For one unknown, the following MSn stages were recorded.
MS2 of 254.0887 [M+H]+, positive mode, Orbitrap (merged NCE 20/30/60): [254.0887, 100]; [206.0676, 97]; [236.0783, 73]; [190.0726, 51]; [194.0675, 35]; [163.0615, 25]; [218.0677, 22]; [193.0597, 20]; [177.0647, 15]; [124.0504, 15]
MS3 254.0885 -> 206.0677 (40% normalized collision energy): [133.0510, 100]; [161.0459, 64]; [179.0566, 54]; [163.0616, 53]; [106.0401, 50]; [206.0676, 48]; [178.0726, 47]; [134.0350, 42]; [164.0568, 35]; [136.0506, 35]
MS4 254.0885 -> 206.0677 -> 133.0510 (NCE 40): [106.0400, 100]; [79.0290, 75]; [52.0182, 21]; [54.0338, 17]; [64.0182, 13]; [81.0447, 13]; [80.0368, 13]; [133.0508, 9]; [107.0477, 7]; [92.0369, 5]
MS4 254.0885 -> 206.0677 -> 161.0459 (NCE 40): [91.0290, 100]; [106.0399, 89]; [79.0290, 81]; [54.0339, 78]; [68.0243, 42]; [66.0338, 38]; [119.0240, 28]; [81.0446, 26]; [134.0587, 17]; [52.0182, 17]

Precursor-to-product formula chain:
C9H12N5O4+ -(CH4O2)-> C8H8N5O2+ -(C2H3NO2)-> C6H5N4+
C9H12N5O4+ -(CH4O2)-> C8H8N5O2+ -(CH3NO)-> C7H5N4O+
What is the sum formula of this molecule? C9H11N5O4. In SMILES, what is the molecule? Nc1nc(=O)c2nc(C(O)C(O)CO)cnc2[nH]1. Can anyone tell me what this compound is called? neopterin.
